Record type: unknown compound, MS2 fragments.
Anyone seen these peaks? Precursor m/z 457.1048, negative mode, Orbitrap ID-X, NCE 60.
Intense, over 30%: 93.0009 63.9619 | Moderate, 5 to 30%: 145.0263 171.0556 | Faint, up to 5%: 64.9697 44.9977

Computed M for [M+HCOO]-: 457.1048 - 44.9982 = 412.1066
Of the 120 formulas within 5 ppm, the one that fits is C19H19F3N2O3S (-0.6 ppm, RDBE 10).
Going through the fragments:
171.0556 C10H7N2O-, loss of C10H13F3O4S
93.0009 C2H5O2S-, loss of C18H15F3N2O3
64.9697 HO2S-, loss of C20H19F3N2O3
63.9619 O2S-, loss of C20H20F3N2O3
Fragment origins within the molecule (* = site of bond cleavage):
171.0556 *C(=O)Nc1ccc2c(c1)CCCN2*
93.0009 *S(=O)(=O)CC
In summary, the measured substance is CCS(=O)(=O)N1CCCc2cc(NC(=O)c3ccccc3C(F)(F)F)ccc21, of composition C19H19F3N2O3S.
